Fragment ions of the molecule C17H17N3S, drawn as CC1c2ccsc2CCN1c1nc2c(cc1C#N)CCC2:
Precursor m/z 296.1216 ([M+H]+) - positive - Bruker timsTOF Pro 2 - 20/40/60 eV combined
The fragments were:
111.0269 = 14 C6H7S+,
116.0499 = 11 C8H6N+,
118.0654 = 7 C8H8N+,
137.0426 = 20 C8H9S+,
145.0763 = 11 C9H9N2+,
160.0876 = 9 C9H10N3+,
172.0875 = 100 C10H10N3+,
296.1229 = 20 C17H18N3S+
